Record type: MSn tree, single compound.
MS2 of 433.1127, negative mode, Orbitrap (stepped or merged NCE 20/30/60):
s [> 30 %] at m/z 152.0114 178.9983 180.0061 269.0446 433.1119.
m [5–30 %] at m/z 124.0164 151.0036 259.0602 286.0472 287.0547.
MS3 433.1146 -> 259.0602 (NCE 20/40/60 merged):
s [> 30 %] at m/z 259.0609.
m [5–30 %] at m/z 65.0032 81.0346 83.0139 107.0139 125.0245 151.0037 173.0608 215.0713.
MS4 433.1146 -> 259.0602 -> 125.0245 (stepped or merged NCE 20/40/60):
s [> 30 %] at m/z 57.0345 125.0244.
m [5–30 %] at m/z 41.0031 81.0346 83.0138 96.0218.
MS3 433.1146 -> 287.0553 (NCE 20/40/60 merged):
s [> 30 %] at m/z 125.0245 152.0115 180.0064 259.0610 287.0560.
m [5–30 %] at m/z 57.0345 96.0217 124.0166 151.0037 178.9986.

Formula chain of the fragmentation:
C21H21O10- -(C7H10O5)-> C14H11O5- -(C8H6O2)-> C6H5O3-
C21H21O10- -(C6H10O4)-> C15H11O6-
adduct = [M-H]-
formula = C21H22O10
class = Phenylpropanoids and polyketides > Flavonoids > Flavonoid glycosides
np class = Shikimates and Phenylpropanoids > Flavonoids > Dihydroflavonols
smiles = c12c(O)cc(O)cc1OC(c1ccc(O)cc1)C(OC1OC(C)C(O)C(O)C1O)C2=O
name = Engeletin
